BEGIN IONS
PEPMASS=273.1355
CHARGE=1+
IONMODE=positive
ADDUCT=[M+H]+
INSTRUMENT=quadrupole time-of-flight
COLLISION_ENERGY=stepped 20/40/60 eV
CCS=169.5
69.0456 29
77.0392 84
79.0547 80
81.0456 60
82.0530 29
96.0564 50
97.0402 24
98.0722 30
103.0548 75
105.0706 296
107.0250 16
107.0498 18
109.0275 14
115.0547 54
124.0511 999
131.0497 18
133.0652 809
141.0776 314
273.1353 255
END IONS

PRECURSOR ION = C14H17N4O2+
DIAGNOSTIC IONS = 77.0392 = phenyl
FORMULA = C14H16N4O2
GROUPS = phenol, urea, benzene ring, pyrazole
SMILES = Cn1cc(NC(=O)NC2CCc3c(O)cccc32)cn1
